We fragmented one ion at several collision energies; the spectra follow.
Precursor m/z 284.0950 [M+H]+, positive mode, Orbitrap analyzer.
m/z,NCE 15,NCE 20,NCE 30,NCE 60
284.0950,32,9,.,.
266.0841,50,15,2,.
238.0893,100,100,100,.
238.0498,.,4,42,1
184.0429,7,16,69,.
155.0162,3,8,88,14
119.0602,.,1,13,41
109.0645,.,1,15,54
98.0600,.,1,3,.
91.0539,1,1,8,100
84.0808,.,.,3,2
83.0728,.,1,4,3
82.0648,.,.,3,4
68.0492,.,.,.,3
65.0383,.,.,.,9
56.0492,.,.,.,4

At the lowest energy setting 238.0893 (C12H16NO2S+) is the base peak; at the highest, 91.0539 (C7H7+) is.
So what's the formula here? C13H17NO4S. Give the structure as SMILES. Cc1ccc(S(=O)(=O)N2CCCC(C(=O)O)C2)cc1.
